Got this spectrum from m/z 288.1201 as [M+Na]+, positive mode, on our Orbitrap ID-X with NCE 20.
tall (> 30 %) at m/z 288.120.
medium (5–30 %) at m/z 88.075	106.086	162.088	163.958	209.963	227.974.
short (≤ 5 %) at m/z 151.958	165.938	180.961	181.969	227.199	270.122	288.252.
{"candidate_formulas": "C8H20N5O3P (+1.9 ppm), C14H19NO4 (-2.0 ppm), C15H20FNS (+3.1 ppm), C7H16FN7O3 (+3.8 ppm); 7 CHNOPSFCl formulas within 5 ppm", "formula": "C14H19NO4", "smiles": "Cc1occc1C(=O)NC1CCCCCC1C(=O)O"}
